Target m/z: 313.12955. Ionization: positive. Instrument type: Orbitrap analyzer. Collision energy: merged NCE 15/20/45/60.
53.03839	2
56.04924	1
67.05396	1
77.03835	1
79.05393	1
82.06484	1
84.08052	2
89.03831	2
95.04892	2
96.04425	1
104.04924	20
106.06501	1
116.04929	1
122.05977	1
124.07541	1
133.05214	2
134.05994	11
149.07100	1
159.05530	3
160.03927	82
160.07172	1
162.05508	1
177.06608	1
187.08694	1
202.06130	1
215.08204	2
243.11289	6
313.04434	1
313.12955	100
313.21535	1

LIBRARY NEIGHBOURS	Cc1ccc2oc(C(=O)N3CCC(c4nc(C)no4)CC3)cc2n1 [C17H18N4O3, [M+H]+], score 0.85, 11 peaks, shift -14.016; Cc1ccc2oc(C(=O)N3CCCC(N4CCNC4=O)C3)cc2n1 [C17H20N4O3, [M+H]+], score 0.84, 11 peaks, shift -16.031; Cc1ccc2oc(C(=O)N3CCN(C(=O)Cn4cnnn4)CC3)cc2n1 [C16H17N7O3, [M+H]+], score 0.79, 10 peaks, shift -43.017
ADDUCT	[M+H]+
NEUTRAL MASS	312.1222
FORMULA	C16H16N4O3
DIAGNOSTIC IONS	84.08052 = tetrahydropyridinium (piperidine type)
SMILES	Cc1ccc2oc(C(=O)N3CCCCC3c3ncon3)cc2n1
